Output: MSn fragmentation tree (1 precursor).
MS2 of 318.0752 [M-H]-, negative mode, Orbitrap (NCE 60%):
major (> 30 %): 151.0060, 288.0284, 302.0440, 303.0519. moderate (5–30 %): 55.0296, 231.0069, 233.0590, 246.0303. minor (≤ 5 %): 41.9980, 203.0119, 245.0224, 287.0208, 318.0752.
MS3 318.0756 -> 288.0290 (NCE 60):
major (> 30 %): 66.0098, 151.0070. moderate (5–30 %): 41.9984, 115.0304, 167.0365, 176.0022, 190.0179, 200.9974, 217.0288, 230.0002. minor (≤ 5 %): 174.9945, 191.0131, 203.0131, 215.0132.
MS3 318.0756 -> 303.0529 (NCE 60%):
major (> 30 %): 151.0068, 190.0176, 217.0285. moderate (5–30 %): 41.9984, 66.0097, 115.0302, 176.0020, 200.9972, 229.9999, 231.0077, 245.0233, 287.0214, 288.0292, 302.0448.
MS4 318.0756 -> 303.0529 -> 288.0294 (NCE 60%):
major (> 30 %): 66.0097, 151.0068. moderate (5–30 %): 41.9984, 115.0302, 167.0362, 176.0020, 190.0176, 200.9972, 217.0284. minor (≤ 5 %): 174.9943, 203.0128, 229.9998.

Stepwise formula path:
C14H13ClN5O2- -(C2H6)-> C12H7ClN5O2-
C14H13ClN5O2- -(CH3)-> C13H10ClN5O2- -(CH3)-> C12H7ClN5O2-
FORMULA	C14H14ClN5O2
NAME	8-(3-chloroanilino)-1,3,7-trimethyl-3,7-dihydro-1H-purine-2,6-dione
SMILES	Cn1c(=O)c2c(nc(Nc3cccc(Cl)c3)n2C)n(C)c1=O
